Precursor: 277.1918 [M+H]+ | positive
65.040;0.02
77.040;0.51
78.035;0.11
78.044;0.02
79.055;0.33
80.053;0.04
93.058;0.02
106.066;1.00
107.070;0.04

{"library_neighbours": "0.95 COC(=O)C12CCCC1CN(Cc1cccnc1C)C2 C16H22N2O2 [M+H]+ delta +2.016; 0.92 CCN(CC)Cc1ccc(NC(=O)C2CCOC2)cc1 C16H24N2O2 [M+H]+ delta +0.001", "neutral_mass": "276.1838", "formula": "C16H24N2O2", "fragments": "106.066 C7H8N+; 79.055 C6H7+; 78.035 C5H4N+; 77.040 C6H5+", "smiles": "COC(=O)C1(CNCc2cccnc2C)CCCCC1", "instrument": "Bruker timsTOF Pro 2", "collision_energy": "60 eV", "ccs": "168.2"}
